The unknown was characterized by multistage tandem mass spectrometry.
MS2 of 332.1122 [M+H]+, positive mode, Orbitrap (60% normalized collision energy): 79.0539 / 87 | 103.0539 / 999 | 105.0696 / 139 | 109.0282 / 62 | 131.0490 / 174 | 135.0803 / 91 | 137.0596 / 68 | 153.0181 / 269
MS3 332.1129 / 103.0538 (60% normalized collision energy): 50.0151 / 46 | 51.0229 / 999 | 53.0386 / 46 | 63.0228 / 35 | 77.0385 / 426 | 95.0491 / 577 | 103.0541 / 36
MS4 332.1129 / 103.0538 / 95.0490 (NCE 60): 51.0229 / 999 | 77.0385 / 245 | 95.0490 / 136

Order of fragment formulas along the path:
C17H18NO6+, minus C9H11NO6 gives C8H7+
1. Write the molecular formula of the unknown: C17H17NO6
2. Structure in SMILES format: OC(=O)c1oc(C(=O)NC2COc3c(cccc3OC)C2)cc1C
